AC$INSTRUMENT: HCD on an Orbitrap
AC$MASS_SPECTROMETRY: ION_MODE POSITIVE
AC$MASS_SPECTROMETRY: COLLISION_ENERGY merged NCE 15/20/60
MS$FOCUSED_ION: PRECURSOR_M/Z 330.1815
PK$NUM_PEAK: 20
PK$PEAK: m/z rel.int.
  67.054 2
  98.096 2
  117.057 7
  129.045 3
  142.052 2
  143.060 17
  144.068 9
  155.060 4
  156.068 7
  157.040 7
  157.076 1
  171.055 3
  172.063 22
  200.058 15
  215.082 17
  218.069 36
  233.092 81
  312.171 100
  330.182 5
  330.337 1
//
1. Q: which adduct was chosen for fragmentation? [M+H]+
2. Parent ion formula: C18H24N3O3+
3. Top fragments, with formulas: 312.171 C18H22N3O2+; 215.082 C12H11N2O2+; 172.063 C10H8N2O+
4. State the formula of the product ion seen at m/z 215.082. C12H11N2O2+
5. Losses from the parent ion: H2O (water) to 312.171
6. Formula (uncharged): C18H23N3O3
7. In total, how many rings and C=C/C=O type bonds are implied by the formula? 9
8. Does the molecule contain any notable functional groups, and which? amide; alcohol; methoxy; benzene ring; pyrazole
9. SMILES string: COc1ccc(C)cc1-n1ccc(C(=O)N(C)CC(O)C2CC2)n1
